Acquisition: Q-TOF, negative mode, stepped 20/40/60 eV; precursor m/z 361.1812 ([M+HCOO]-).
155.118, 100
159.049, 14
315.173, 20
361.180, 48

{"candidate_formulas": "C20H25FO2 (-2.7 ppm), C15H28N2O3S (+3.0 ppm), C17H26F2O3 (-6.3 ppm), C15H25FN2O4 (+10.0 ppm); 23 CHNOPSFCl formulas within 10 ppm", "formula": "C15H28N2O3S", "fragments": "315.173 C15H27N2O3S-, 159.049 C7H11O2S-, 155.118 C8H15N2O-", "smiles": "CC1CCC(NC(=O)NC2CCCCC2S(C)(=O)=O)CC1"}
